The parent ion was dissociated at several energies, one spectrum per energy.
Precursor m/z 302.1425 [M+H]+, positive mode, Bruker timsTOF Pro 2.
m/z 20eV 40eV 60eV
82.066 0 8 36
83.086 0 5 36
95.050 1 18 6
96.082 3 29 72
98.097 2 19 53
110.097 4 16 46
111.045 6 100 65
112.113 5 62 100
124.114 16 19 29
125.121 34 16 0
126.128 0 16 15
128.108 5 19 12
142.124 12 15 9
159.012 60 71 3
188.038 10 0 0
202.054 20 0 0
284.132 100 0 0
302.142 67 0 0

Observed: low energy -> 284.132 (C14H22NO3S+) base peak; high energy -> 112.113 (C7H14N+) base peak.
Assign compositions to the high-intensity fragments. 284.132 C14H22NO3S+, 202.054 C8H12NO3S+, 159.012 C6H7O3S+, 142.124 C8H16NO+, 128.108 C7H14NO+, 126.128 C8H16N+, 125.121 C8H15N+, 124.114 C8H14N+. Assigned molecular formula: C14H23NO4S. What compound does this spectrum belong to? 2-{1-[(2,5-dimethylfuran-3-yl)sulfonyl]azepan-4-yl}ethan-1-ol. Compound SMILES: Cc1cc(S(=O)(=O)N2CCCC(CCO)CC2)c(C)o1.
